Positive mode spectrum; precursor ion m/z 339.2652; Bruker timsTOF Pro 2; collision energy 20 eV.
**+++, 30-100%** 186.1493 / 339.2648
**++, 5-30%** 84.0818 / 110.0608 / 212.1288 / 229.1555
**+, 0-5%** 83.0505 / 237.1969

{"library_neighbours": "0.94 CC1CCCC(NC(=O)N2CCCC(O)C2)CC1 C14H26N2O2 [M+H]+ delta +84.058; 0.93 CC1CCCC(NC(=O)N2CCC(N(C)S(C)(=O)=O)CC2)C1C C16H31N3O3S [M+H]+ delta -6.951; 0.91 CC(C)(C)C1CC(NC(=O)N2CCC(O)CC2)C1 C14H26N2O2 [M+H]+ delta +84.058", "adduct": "[M+H]+", "formula": "C19H34N2O3", "fragments": "229.1555 C11H21N2O3+; 186.1493 C10H20NO2+; 84.0818 C5H10N+", "smiles": "CCC1CCCCC1NC(=O)N1CCC(OCC2CCOC2)CC1"}
